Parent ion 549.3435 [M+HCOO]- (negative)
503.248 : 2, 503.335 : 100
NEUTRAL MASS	504.3451
FORMULA	C30H48O6
FRAGMENTS	503.335 C30H47O6-
RDBE	7
GROUPS	carboxylic acid, alcohol
NAME	arjungenin
SMILES	CC1(C)CCC2(C(=O)O)CCC3(C)C(=CCC4C5(C)CC(O)C(O)C(C)(CO)C5CCC43C)C2C1O
REPORTED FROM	Vochysia divergens, Terminalia engleri, Terminalia chebula, Terminalia arjuna and 9 more
INSTRUMENT	Orbitrap ID-X
COLLISION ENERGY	15% (normalized)
